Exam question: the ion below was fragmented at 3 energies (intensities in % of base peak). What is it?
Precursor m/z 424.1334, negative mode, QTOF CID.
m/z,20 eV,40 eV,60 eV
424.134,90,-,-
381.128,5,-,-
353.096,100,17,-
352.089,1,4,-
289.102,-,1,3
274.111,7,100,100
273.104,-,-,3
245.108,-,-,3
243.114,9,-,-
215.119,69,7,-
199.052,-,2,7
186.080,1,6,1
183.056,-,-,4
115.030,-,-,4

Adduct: [M-H]-
Fragments: 353.096 C19H17N2O3S-
Formula: C22H23N3O4S
Smiles: CCN1C(=O)CC(c2nc(-c3ccc(S(C)(=O)=O)cc3)no2)C1c1cccc(C)c1
